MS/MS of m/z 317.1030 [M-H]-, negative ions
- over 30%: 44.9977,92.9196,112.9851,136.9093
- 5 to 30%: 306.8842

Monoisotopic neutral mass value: 318.1103. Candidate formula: C17H18O6. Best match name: Agarotetrol. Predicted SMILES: O=c1cc(CCc2ccccc2)oc2c1C(O)C(O)C(O)C2O. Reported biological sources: Aquilaria sinensis, Aquilaria malaccensis. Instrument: Orbitrap ID-X. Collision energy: merged NCE 20/60.
